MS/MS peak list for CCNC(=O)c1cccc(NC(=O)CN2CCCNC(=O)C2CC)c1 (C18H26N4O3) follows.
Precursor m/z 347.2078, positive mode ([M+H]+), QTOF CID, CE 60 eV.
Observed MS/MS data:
[
72.0809  280 = C4H10N+,
84.0806  213 = C5H10N+,
94.0652  177 = C6H8N+,
106.0653  442 = C7H8N+,
120.0450  154 = C7H6NO+,
132.0447  309 = C8H6NO+,
146.0237  273 = C8H4NO2+,
177.1026  1000 = C10H13N2O+
]
Collision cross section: 185.5
